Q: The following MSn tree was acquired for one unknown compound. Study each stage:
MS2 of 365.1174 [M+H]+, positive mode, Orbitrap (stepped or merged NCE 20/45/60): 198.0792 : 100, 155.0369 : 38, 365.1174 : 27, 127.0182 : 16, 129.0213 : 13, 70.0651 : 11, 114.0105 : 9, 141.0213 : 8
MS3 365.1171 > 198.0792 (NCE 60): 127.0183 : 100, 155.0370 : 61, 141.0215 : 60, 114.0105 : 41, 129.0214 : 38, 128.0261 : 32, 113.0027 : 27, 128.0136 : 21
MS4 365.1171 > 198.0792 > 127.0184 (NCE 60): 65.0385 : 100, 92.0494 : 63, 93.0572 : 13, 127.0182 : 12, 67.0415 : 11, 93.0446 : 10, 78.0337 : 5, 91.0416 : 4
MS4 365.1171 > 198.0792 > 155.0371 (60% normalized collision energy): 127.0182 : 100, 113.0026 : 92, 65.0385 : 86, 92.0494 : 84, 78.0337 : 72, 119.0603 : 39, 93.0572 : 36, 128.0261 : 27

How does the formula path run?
C17H19ClFN4O2+ -(C8H6FNO2)-> C9H13ClN3+ -(C2H5N)-> C7H8ClN2+
FORMULA: C17H18ClFN4O2
SMILES: COc1ccc(NC(=O)N2CCN(c3ccncc3Cl)CC2)cc1F
